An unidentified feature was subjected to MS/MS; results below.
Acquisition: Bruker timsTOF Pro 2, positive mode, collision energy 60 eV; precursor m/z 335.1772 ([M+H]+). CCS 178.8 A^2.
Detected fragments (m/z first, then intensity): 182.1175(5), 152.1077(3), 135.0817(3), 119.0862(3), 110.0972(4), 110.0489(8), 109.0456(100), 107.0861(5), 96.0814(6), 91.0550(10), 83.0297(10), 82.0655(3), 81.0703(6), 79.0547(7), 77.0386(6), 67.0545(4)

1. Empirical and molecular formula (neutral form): C18H23FN2O3
2. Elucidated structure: O=C(N)C1CCOC1C1CCN(C(=O)Cc2ccc(F)cc2)CC1
